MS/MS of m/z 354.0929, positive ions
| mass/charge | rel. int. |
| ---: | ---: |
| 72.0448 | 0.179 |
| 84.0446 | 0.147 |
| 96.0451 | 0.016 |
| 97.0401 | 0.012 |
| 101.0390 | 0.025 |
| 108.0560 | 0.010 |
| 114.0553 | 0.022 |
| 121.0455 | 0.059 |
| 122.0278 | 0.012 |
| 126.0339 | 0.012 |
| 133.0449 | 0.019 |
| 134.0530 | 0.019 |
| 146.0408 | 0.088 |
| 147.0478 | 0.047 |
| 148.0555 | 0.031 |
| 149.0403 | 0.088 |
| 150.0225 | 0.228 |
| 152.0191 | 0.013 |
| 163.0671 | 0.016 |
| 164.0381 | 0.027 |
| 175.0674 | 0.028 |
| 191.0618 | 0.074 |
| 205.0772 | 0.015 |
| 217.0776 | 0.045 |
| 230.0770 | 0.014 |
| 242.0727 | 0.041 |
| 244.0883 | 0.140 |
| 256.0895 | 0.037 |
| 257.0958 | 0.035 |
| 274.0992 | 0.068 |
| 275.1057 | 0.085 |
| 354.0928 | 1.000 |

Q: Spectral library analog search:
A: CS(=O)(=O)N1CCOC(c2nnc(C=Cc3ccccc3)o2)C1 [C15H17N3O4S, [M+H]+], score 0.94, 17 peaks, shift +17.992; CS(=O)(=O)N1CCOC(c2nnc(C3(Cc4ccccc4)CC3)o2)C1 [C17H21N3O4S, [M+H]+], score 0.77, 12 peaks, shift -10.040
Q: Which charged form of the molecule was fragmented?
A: [M+H]+
Q: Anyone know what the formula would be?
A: C15H16FN3O4S
Q: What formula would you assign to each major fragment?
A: 244.0883 C13H11FN3O+; 191.0618 C10H8FN2O+; 150.0225 C4H8NO3S+; 84.0446 C4H6NO+; 72.0448 C3H6NO+
Q: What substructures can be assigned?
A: sulfonamide, benzene ring, morpholine, aryl fluoride
Q: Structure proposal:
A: N1(S(C)(=O)=O)CCOC(c2nnc(C=Cc3ccc(F)cc3)o2)C1
Q: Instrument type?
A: Bruker timsTOF Pro 2
Q: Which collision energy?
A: 20/40/60 eV combined
Q: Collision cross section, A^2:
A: 181.0
